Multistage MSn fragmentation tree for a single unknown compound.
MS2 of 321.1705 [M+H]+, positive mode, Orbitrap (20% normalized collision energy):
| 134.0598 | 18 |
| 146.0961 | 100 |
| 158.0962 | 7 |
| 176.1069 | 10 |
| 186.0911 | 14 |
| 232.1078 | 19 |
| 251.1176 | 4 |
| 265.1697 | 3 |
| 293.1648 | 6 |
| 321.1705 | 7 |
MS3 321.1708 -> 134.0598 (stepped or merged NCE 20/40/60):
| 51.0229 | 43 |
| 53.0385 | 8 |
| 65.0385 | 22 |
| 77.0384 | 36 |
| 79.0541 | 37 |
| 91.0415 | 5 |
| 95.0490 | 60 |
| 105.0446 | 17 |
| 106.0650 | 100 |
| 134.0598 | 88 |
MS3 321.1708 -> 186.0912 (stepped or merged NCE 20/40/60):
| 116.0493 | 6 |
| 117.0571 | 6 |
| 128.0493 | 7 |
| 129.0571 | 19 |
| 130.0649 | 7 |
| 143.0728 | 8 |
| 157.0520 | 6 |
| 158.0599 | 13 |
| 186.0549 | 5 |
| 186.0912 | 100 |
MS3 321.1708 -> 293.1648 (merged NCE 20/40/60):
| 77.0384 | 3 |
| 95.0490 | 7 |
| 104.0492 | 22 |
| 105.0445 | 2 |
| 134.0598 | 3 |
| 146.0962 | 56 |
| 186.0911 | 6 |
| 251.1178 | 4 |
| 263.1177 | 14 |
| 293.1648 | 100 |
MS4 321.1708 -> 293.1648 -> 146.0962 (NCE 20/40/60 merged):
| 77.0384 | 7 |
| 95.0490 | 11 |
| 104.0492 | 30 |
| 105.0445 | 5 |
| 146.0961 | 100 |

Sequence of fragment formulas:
C19H21N4O+ -(C11H13N3)-> C8H8NO+
C19H21N4O+ -(N2)-> C19H21N2O+
{"formula": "C19H20N4O", "smiles": "CCCc1c(C(=O)N(C)c2ccccc2)nnn1-c1ccccc1", "name": "N-methyl-N,1-diphenyl-5-propyl-1H-1,2,3-triazole-4-carboxamide"}
